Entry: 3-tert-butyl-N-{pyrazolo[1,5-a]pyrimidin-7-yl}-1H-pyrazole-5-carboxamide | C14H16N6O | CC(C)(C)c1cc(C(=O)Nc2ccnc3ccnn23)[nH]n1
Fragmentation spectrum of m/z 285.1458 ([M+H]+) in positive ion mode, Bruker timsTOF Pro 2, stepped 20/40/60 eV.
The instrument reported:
95.025 : 41 (C4H3N2O+), 108.068 : 101 (C6H8N2+), 135.067 : 270 (C6H7N4+), 136.063 : 103, 151.087 : 1000 (C8H11N2O+), 285.147 : 354 (C14H17N6O+)
Collision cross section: 172.6
